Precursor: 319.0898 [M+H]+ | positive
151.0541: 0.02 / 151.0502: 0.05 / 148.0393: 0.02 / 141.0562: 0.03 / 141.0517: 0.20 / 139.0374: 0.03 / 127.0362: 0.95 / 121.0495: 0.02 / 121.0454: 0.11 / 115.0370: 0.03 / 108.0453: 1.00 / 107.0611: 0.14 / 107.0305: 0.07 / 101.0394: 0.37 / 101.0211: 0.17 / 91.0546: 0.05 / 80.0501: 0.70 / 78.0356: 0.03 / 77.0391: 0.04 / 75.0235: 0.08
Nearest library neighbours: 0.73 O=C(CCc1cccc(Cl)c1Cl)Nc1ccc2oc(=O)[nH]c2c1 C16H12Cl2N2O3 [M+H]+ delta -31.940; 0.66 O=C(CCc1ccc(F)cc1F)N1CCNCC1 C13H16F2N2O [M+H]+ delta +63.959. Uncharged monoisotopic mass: 318.0816. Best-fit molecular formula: C16H12F2N2O3. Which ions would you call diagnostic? 91.0546 = benzyl/tropylium; 77.0391 = phenyl. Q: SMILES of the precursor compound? c1cc(F)c(F)cc1CCC(=O)Nc1ccc2oc(=O)[nH]c2c1. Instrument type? Bruker timsTOF Pro 2. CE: 60 eV. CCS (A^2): 173.9.
